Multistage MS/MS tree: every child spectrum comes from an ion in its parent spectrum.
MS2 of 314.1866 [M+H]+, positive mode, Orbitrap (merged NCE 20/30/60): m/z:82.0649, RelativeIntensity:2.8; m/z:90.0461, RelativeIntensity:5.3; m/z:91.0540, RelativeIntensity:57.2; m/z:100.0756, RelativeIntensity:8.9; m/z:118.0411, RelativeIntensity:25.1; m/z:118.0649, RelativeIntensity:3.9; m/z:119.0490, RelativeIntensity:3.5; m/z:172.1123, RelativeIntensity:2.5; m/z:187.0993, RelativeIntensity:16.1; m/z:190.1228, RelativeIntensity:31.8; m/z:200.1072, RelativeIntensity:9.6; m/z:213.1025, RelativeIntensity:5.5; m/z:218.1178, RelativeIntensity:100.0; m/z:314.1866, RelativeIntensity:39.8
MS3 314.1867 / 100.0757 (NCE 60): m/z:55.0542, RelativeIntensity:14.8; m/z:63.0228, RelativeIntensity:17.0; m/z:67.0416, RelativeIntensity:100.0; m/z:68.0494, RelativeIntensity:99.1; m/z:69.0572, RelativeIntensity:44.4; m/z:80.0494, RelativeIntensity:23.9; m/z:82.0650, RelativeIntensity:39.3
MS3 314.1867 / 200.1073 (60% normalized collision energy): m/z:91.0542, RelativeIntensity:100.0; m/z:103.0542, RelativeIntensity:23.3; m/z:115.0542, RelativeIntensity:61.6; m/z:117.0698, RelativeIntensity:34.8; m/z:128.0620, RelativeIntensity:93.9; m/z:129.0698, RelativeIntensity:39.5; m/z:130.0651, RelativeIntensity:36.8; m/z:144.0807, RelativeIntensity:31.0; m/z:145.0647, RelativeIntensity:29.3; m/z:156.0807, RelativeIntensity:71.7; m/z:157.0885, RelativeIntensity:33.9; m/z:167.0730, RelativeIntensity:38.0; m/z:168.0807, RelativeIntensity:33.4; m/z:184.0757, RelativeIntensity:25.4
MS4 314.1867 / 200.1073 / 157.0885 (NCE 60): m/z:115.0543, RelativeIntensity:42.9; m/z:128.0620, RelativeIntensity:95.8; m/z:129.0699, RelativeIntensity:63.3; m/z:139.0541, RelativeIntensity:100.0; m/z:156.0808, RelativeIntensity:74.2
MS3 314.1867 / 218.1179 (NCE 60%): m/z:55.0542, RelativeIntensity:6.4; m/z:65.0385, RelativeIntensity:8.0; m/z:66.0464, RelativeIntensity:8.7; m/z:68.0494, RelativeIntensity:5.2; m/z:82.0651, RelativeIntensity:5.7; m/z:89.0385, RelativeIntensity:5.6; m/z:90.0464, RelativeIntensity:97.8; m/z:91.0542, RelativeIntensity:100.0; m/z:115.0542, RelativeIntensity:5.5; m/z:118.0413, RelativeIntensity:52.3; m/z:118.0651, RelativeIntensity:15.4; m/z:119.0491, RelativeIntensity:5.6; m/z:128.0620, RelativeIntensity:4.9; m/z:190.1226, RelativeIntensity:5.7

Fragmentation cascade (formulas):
C18H24N3O2+, minus C13H14N2O gives C5H10NO+
C18H24N3O2+, minus C5H10N2O gives C13H14NO+, minus C2H3O gives C11H11N+
C18H24N3O2+, minus C5H8N2 gives C13H16NO2+
Formula	C18H23N3O2
Smiles	Cc1cc(C)n(Cc2ccc(C(=O)N3CCC(CO)C3)cc2)n1
